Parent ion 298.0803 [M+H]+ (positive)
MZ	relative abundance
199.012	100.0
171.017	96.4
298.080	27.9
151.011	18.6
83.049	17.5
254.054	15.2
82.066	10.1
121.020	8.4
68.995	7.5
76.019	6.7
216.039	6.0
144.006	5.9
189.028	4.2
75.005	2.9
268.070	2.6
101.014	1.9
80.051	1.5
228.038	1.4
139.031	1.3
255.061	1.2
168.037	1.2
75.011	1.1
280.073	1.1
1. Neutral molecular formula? C13H10F3N3O2
2. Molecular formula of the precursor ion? C13H11F3N3O2+
3. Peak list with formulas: 199.012 C8H2F3N2O+; 171.017 C7H2F3N2+; 83.049 C5H7O+
4. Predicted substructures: amide; nitrile; pyridine; morpholine; trifluoromethyl
5. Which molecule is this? 5-{3-oxa-6-azabicyclo[3.1.1]heptane-6-carbonyl}-2-(trifluoromethyl)pyridine-3-carbonitrile
6. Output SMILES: N#Cc1cc(C(=O)N2C3COCC2C3)cnc1C(F)(F)F
7. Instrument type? Bruker timsTOF Pro 2
8. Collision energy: stepped 20/40/60 eV
9. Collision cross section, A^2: 168.5
